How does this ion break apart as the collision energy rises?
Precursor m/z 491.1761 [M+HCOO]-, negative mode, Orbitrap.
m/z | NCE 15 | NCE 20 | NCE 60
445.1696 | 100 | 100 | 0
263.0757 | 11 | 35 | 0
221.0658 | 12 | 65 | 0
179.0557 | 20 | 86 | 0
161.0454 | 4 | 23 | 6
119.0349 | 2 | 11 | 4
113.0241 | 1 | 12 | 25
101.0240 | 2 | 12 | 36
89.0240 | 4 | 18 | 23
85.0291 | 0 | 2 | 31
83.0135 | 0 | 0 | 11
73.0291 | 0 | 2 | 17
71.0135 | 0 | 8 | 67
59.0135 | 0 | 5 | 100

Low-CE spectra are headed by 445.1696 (C20H29O11-); high-CE spectra are headed by 59.0135 (C2H3O2-).
fragments: 445.1696 C20H29O11-; 263.0757 C10H15O8-; 221.0658 C8H13O7-; 179.0557 C6H11O6-; 161.0454 C6H9O5-; 119.0349 C4H7O4-; 113.0241 C5H5O3-; 101.0240 C4H5O3-
formula: C20H30O11
class: Carbohydrates and carbohydrate conjugates
smiles: OCC1OC(OC2C(OCCc3ccccc3)OC(CO)C(O)C2O)C(O)C(O)C1O
name: Phenethyl sophoroside
